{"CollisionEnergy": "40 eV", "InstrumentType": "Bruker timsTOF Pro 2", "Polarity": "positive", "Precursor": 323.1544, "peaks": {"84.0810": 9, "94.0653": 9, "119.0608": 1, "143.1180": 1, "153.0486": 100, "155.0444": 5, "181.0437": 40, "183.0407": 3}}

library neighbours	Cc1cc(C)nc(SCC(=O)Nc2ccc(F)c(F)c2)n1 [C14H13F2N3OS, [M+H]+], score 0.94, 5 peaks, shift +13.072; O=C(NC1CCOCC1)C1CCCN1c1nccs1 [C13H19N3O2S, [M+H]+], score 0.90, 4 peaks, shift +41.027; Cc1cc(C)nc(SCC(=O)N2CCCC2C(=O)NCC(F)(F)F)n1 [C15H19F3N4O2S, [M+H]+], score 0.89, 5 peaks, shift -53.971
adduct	[M+H]+
neutral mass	322.1463
candidate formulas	C16H28Cl2O2 (+1.5 ppm), C15H22N4O2S (+2.4 ppm), C13H27N2O3PS (-2.7 ppm), C12H26N4O2S2 (-8.1 ppm), C15H19FN4O3 (+9.3 ppm); 39 CHNOPSFCl formulas within 10 ppm
formula	C15H22N4O2S
precursor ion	C15H23N4O2S+
fragments	181.0437 C8H9N2OS+; 153.0486 C7H9N2S+; 94.0653 C6H8N+; 84.0810 C5H10N+
diagnostic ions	84.0810 = tetrahydropyridinium (piperidine type)
smiles	N(C)C(=O)C1CCCCN1C(=O)CSc1nc(C)cc(C)n1
name	1-{2-[(4,6-dimethylpyrimidin-2-yl)sulfanyl]acetyl}-N-methylpiperidine-2-carboxamide
